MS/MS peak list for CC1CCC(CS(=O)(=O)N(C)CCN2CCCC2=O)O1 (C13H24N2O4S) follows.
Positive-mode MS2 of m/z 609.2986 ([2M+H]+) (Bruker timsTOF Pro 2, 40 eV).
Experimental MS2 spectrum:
major, 30-100% at m/z 112.076 [C6H10NO+], 305.153 [C13H25N2O4S+].
moderate, 5-30% at m/z 125.108 [C7H13N2+], 143.118 [C7H15N2O+].
minor, 0-5% at m/z 99.081 [C6H11O+], 241.191, 287.143 [C13H23N2O3S+].
Collision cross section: 244.1
